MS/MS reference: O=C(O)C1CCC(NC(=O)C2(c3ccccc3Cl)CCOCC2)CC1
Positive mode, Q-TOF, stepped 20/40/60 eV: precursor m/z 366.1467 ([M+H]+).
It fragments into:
103.0551: 0.06
115.0549: 0.07
116.0624: 0.07
125.0160: 0.72
126.0919: 0.06
129.0705: 0.07
130.0782: 0.11
139.0317: 0.20
141.0704: 0.09
142.0784: 0.18
151.0319: 0.28
165.0473: 0.13
177.0474: 0.16
195.0580: 1.00
366.1477: 0.83
